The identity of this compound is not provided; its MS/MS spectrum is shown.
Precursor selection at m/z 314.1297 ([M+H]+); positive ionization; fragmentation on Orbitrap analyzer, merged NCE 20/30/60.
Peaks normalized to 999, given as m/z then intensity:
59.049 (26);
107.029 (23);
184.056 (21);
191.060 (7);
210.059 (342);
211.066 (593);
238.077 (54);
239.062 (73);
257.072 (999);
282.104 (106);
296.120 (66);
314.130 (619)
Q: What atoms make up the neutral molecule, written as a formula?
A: C17H16FN3O2
Q: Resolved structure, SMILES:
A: COCCNC(=O)c1nc2ccccn2c1-c1ccc(F)cc1
